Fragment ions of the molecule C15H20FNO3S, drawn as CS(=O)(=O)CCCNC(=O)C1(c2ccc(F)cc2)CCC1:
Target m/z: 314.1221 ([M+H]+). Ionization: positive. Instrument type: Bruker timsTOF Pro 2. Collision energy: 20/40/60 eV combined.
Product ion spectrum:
m/z (Th): 314.123 149.077 147.061 138.059 134.053 129.070 121.045 109.045 101.039
Intensity: 125 999 30 99 47 38 545 397 129
label: [C15H21FNO3S+] [C10H10F+] [C10H8F+] [C4H12NO2S+] [C9H7F+] [C10H9+] [C8H6F+] [C7H6F+] [C8H5+]
